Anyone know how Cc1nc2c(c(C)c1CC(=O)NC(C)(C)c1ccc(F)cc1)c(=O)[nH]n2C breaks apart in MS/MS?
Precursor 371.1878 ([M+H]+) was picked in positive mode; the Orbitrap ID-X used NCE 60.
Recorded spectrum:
109.0447, 30;
137.0761, 20;
175.0742, 11;
176.0820, 28;
177.0898, 7;
190.0975, 100;
191.1054, 27;
203.0692, 5;
218.0926, 16;
220.0957, 11;
235.1191, 18
